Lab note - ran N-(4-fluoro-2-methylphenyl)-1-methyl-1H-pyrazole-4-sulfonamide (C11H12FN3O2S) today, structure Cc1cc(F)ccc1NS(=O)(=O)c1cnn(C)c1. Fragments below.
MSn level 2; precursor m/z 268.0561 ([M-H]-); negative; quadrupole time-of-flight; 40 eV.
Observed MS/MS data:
81.0465[100]
123.0482[2]
124.0565[3] (C7H7FN-)
134.0404[2]
138.0358[3]
145.0076[46] (C4H5N2O2S-)
Collision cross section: 157.2
